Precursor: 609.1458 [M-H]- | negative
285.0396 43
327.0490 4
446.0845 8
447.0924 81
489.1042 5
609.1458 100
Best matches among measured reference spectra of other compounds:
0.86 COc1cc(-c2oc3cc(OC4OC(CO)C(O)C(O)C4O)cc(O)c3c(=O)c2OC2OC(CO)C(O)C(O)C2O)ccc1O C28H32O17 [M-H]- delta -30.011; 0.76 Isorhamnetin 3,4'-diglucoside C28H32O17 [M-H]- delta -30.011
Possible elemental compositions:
C27H30O16 (-0.5 ppm), C23H29ClFN10O3PS (-4.0 ppm), C31H31Cl2F3O5 (+4.9 ppm); 503 CHNOPSFCl formulas within 5 ppm
Suggest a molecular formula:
C27H30O16
Determine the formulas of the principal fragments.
489.1042 C23H21O12-; 447.0924 C21H19O11-; 446.0845 C21H18O11-; 327.0490 C17H11O7-; 285.0396 C15H9O6-
Superclass/class:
Flavonoids
NP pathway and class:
Shikimates and Phenylpropanoids; Flavonoids
Deduced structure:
O=c1c(OC2OC(CO)C(O)C(O)C2O)c(-c2ccc(O)cc2)oc2cc(OC3OC(CO)C(O)C(O)C3O)cc(O)c12
What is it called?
Kaempferol 3,7-diglucoside
Reported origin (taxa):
Vicia faba, Trigonella foenum-graecum, among others
Instrument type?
Orbitrap ID-X
Energy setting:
20% (normalized)
